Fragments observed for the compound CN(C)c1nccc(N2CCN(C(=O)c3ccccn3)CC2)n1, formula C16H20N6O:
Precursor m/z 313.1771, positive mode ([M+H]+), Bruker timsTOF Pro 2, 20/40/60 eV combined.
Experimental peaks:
| peak_mz | intensity |
| ---: | ---: |
| 78.0340 | 362 |
| 93.0450 | 39 |
| 105.0450 | 148 |
| 106.0307 | 93 |
| 122.0716 | 53 |
| 149.0718 | 177 |
| 165.1139 | 458 |
| 313.1778 | 999 |
CCS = 169.7
